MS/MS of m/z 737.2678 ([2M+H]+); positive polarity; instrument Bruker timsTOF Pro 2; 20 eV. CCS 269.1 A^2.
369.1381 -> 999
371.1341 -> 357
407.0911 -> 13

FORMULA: C21H21ClN2O2
